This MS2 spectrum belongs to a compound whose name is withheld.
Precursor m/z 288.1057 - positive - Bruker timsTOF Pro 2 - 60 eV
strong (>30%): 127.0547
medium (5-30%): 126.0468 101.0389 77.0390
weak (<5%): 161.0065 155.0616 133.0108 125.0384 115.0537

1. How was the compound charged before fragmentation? [M+H-H2O]+
2. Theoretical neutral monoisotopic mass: 305.1086
3. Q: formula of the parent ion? C16H18NO2S+
4. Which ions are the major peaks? 127.0547 C10H7+; 126.0468 C10H6+; 77.0390 C6H5+
5. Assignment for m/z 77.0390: C6H5+
6. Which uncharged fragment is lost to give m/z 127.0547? C6H11NO2S
7. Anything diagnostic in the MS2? 77.0390 = phenyl
8. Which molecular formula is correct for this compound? C16H19NO3S
9. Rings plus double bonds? 8
10. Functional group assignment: alcohol; sulfonamide; benzene ring
11. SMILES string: O=S(=O)(NCC1CCCC1O)c1cccc2ccccc12
